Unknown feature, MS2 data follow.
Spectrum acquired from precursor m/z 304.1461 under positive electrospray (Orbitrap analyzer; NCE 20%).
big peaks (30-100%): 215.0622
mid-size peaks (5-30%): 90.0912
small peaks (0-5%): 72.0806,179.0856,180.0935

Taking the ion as [M+H]+, the neutral mass is 304.1461 - 1.0073 = 303.1388 Da.
Elemental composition C18H22ClNO (-0.6 ppm, RDBE 8), picked from 14 formulas within 5 ppm.
Sub-formulas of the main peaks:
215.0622 C14H12Cl+, loss of C4H11NO
90.0912 C4H12NO+, loss of C14H11Cl
Matched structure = Chlorphenoxamine, C18H22ClNO, CN(C)CCOC(C)(c1ccccc1)c1ccc(Cl)cc1
To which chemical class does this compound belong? Diphenylmethanes
